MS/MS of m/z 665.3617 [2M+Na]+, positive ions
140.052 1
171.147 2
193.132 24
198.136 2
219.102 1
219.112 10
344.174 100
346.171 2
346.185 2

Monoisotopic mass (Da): 321.1853
Formula: C17H24FN3O2
Note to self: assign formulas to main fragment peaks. 344.174 C17H24FN3NaO2+, 193.132 C9H18N2NaO+
RDB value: 7
Give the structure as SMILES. CC(NC(=O)NCc1cccc(F)c1)C(=O)N1CCCCC1C
Which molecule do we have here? 3-[(3-fluorophenyl)methyl]-1-[1-(2-methylpiperidin-1-yl)-1-oxopropan-2-yl]urea
Which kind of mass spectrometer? Bruker timsTOF Pro 2
Which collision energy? 60 eV
CCS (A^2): 252.2
